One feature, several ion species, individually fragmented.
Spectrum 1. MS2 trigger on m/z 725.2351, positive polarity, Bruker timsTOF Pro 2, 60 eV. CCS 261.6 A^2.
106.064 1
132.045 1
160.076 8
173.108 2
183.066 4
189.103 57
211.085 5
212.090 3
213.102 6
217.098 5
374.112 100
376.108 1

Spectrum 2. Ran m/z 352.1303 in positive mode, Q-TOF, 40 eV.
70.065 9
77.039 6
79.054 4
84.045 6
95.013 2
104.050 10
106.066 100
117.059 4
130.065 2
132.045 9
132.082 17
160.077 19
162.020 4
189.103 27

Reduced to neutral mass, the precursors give 351.1229 from 725.2351 as [2M+Na]+, 351.1230 from 352.1303 as [M+H]+.
Q: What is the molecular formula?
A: C19H17N3O4
Q: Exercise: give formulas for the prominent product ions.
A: from the [M+H]+ precursor, 189.103 C11H13N2O+, 160.077 C10H10NO+, 132.082 C9H10N+, 106.066 C7H8N+, 104.050 C7H6N+
Q: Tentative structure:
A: c1ccccc1N1CCC(N(C)C(=O)c2cc(-c3ccco3)on2)C1=O
